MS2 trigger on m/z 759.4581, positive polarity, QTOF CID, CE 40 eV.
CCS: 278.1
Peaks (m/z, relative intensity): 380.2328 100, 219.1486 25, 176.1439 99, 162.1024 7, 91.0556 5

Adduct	[2M+H]+
Neutral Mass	379.2260
Formula	C23H29N3O2
Fragments	380.2328 C23H30N3O2+, 219.1486 C13H19N2O+, 176.1439 C12H18N+, 162.1024 C9H12N3+, 91.0556 C7H7+
Smiles	CC(=O)Nc1cccc(C(C)NC(=O)N2CCC(Cc3ccccc3)CC2)c1
Name	4-benzyl-N-[1-(3-acetamidophenyl)ethyl]piperidine-1-carboxamide
